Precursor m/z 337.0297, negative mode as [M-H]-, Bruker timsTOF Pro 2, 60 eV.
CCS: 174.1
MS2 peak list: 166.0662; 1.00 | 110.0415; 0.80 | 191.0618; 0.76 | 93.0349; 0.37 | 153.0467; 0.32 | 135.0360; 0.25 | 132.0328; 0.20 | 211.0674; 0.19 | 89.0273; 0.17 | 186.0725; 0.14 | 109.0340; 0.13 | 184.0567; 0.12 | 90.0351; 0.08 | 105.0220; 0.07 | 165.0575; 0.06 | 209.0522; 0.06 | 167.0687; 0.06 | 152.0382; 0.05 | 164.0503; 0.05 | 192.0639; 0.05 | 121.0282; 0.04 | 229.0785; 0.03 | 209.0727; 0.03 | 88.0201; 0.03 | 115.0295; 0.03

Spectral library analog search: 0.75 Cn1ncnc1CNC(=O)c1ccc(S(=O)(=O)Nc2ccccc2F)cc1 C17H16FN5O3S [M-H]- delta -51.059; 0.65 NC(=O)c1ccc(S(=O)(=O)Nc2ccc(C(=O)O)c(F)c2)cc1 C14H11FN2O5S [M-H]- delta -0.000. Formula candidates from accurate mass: C14H11FN2O5S (-0.9 ppm), C9H20ClO7PS (+4.1 ppm), C13H3F5N6 (+9.0 ppm); 124 CHNOPSFCl formulas within 10 ppm. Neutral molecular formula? C14H11FN2O5S. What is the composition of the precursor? C14H10FN2O5S-. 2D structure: NC(=O)c1ccc(NS(=O)(=O)c2ccc(C(=O)O)cc2)c(F)c1. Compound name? 4-[(4-carbamoyl-2-fluorophenyl)sulfamoyl]benzoic acid.
